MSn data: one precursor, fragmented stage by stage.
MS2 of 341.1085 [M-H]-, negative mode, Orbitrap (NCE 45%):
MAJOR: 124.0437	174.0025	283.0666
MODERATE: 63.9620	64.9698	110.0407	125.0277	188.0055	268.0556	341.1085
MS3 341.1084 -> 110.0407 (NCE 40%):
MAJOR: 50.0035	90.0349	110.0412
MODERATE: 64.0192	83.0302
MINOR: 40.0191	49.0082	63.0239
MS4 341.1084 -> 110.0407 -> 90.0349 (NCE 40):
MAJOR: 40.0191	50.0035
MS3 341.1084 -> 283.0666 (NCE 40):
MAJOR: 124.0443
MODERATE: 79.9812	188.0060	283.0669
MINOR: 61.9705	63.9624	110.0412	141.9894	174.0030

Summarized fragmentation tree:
C14H18FN4O3S- -(C8H13N3O3S)-> C6H5FN- -(FH)-> C6H4N-
C14H18FN4O3S- -(C3H6O)-> C11H12FN4O2S-
formula: C14H19FN4O3S
smiles: CC(CO)NS(=O)(=O)c1cc(F)ccc1NCc1ccn(C)n1
